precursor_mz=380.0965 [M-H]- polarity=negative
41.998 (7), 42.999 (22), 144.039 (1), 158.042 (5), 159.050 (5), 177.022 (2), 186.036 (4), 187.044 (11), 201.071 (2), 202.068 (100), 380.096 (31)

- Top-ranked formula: C19H17BClN3O3
- Annotated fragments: 202.068 C10H9BNO3-, 42.999 BO2-, 41.998 CNO-
- Informative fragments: 41.998 = cyanate
- Structural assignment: CC1(C)OB(O)c2cc(NC(=O)c3ccc(-n4cccn4)cc3Cl)ccc21
- Instrument: Orbitrap ID-X, MSn scans merged into one pseudo-MS2
- Collision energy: stepped or merged NCE 20/30/40/60
